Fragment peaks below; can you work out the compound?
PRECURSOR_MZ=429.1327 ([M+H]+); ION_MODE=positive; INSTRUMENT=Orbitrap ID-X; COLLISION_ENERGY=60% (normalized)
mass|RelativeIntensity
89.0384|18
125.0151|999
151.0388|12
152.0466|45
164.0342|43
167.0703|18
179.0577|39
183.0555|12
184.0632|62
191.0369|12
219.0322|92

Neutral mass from [M+H]+: 429.1327 - 1.0073 = 428.1254 Da.
formula_candidates=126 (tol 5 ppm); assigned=C21H21ClN4O4; error=+0.7 ppm; rdbe=13
Consistent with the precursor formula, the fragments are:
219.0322 C11H8ClN2O+, loss of C10H14N2O3
125.0151 C7H6Cl+, loss of C14H16N4O4; chlorobenzyl
Bond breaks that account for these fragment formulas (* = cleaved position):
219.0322 *C(=O)c1ccn(Cc2ccc(Cl)cc2)n1
125.0151 *Cc1ccc(Cl)cc1
Our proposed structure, COc1c(OC)ccc(C=NNC(=O)c2ccn(Cc3ccc(Cl)cc3)n2)c1OC, matches the formula C21H21ClN4O4.
